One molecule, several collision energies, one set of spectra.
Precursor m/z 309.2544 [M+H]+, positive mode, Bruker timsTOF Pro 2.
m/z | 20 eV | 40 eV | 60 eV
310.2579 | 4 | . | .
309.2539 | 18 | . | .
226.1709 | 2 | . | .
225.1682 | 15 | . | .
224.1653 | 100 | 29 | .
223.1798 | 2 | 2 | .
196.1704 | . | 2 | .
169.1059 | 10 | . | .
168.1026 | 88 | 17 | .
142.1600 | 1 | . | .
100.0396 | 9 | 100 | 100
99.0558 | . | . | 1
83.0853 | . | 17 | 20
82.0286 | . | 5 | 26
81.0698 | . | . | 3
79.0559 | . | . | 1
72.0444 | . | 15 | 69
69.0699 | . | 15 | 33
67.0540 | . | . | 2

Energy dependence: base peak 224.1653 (C13H22NO2+) at low CE -> 100.0396 (C4H6NO2+) at high CE.
Main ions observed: 224.1653 C13H22NO2+, 168.1026 C9H14NO2+, 100.0396 C4H6NO2+, 83.0853 C6H11+, 82.0286 C4H4NO+, 72.0444 C3H6NO+, 69.0699 C5H9+. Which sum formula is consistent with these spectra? C18H32N2O2. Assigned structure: N(CCCC1CCCCC1)C(=O)CCC(=O)NC1CCCC1.
